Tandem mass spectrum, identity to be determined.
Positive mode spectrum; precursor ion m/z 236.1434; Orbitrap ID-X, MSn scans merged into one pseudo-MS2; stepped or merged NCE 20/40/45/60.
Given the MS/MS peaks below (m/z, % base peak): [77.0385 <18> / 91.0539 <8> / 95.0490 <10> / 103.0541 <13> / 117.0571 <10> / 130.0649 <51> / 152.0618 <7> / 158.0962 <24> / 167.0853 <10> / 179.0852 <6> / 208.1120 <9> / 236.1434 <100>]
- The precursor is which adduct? [M+H-H2O]+
- Neutral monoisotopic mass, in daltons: 253.1467
- Which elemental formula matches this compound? C17H19NO
- SMILES: OC(c1ccccc1)(c1ccccc1)C1CCCN1
